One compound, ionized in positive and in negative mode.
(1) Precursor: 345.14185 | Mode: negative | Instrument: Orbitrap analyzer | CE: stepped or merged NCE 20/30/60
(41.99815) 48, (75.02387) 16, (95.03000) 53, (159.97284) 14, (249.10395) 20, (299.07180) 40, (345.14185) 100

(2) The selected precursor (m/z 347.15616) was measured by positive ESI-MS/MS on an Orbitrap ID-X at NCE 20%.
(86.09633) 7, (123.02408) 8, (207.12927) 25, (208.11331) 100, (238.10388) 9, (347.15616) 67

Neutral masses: 346.1491 from 345.14185 as [M-H]-; 346.1489 from 347.15616 as [M+H]+.
FORMULA	C19H20F2N2O2
FRAGMENTS	from the [M+H]+ precursor, 208.11331 C12H15FNO+; 207.12927 C12H16FN2+; 123.02408 C7H4FO+; 86.09633 C5H12N+
SMILES	CC(C)(CNC(=O)c1ccccc1F)CNC(=O)c1ccccc1F
NAME	2-fluoro-N-{3-[(2-fluorobenzoyl)amino]-2,2-dimethylpropyl}benzamide
